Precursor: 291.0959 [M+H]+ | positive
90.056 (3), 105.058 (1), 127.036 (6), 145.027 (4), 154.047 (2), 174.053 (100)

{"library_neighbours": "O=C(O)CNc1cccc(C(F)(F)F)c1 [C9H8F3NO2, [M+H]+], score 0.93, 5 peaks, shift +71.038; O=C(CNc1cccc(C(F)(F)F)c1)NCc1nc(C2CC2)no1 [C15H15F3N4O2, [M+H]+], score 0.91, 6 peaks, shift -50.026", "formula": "C12H13F3N2O3", "fragments": "174.053 C8H7F3N+, 145.027 C7H4F3+", "smiles": "COC(=O)CNC(=O)CNc1cccc(C(F)(F)F)c1", "name": "methyl 2-(2-{[3-(trifluoromethyl)phenyl]amino}acetamido)acetate", "instrument": "Bruker timsTOF Pro 2", "collision_energy": "40 eV", "ccs": "166.7"}
